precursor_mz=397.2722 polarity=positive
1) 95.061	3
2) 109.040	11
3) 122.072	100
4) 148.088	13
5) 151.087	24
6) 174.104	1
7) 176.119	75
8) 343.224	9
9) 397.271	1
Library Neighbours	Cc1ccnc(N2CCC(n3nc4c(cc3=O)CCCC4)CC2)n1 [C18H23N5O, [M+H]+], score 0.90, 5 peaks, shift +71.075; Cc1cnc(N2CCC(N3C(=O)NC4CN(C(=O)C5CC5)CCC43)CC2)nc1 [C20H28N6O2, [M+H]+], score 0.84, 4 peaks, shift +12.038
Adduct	[M+H]+
Neutral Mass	396.2638
Candidate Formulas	C21H37ClN4O (-1.7 ppm), C22H32N6O (+2.9 ppm), C18H37FN2O6 (+3.4 ppm), C26H36O3 (-3.8 ppm); 38 CHNOPSFCl formulas within 10 ppm
Formula	C22H32N6O
Rdbe	10
Groups	amide; piperidine; pyrazole
Smiles	Cc1ccc(N2CCC(N(CC3CC3)C(=O)c3cc(C)n(C(C)C)n3)CC2)nn1
Instrument	Bruker timsTOF Pro 2
Collision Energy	40 eV
Ccs	203.8
